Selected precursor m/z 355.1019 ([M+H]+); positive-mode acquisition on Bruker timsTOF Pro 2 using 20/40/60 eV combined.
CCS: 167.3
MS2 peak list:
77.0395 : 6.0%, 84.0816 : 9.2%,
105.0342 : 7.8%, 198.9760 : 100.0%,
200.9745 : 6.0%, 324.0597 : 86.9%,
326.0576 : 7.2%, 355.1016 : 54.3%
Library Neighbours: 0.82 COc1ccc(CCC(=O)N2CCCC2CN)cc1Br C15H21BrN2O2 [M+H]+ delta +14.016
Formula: C16H23BrN2O2
Fragments: 324.0597 C15H19BrNO2+; 198.9760 C8H8BrO+; 84.0816 C5H10N+
Rdbe: 6
Smiles: CNCC1CCCN1C(=O)CCc1ccc(OC)c(Br)c1
Name: 3-(3-bromo-4-methoxyphenyl)-1-{2-[(methylamino)methyl]pyrrolidin-1-yl}propan-1-one
